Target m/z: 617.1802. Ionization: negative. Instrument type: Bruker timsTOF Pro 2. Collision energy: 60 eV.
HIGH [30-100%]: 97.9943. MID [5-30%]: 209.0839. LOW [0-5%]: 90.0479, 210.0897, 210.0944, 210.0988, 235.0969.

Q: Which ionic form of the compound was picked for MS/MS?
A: [2M-H]-
Q: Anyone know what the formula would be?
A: C17H15N3OS
Q: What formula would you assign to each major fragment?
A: 97.9943 C3H2N2S-
Q: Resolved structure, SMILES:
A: O=C(Nc1ccccc1)c1ccc(CSc2ncc[nH]2)cc1
